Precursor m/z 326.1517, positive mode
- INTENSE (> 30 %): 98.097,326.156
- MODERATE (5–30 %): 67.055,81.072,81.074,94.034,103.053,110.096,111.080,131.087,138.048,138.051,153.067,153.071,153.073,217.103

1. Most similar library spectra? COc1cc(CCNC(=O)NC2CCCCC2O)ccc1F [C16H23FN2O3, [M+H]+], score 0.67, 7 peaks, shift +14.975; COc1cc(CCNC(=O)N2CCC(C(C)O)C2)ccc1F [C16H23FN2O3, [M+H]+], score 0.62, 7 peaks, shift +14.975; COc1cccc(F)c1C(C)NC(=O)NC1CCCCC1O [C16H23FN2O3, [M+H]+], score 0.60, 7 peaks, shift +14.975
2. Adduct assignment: [M+Na]+
3. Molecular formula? C13H25N3O3S
4. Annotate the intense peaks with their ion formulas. 111.080 C7H11O+; 110.096 C7H12N+; 98.097 C6H12N+; 94.034 C2H8NOS+; 67.055 C5H7+
5. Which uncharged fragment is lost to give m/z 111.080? C6H14N3NaO2S
6. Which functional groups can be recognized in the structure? amide; sulfonamide; piperidine
7. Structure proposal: C1CCN(C(C)=O)CCN1S(=O)(=O)N1CCC(C)CC1
8. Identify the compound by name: 1-{4-[(4-methylpiperidin-1-yl)sulfonyl]-1,4-diazepan-1-yl}ethan-1-one
9. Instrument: Bruker timsTOF Pro 2
10. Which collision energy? 40 eV
11. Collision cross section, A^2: 172.8
